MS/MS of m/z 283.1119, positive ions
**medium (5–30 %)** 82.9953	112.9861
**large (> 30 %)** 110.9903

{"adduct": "[M+H]+", "neutral_mass": "282.1038", "formula": "C13H18N2O3S", "smiles": "O=C(c1cccs1)N1CCN(C(CC)C(=O)O)CC1", "instrument": "Bruker timsTOF Pro 2", "collision_energy": "60 eV", "ccs": "165.9"}
